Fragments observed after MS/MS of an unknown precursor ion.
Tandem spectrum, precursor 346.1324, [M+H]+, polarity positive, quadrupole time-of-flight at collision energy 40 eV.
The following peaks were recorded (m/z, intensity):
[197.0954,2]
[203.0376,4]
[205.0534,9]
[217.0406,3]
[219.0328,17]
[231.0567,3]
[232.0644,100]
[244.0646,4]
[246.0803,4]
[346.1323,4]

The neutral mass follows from [M+H]+ as 346.1324 - 1.0073 = 345.1251 Da.
Taking C18H20ClN3O2 from the 67 candidates at 10 ppm (+2.1 ppm error, RDBE 10).
Annotated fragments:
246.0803 C13H13ClN3+, loss of C5H8O2
244.0646 C13H11ClN3+, loss of C5H10O2
232.0644 C12H11ClN3+, loss of C6H10O2
205.0534 C11H10ClN2+, loss of C7H11NO2
203.0376 C11H8ClN2+, loss of C7H13NO2
Give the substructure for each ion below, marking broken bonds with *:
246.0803 *CN(C)c1c(C#N)cnc2c(Cl)cc(C)cc12
244.0646 *CN(C)c1c(C#N)cnc2c(Cl)cc(C)cc12
232.0644 *N(C)c1c(C#N)cnc2c(Cl)cc(C)cc12
205.0534 *c1cnc2c(Cl)cc(C)cc2c1N(*)C
Our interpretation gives 8-chloro-4-{[(4-hydroxyoxan-4-yl)methyl](methyl)amino}-6-methylquinoline-3-carbonitrile (C18H20ClN3O2): Cc1cc(Cl)c2ncc(C#N)c(N(C)CC3(O)CCOCC3)c2c1
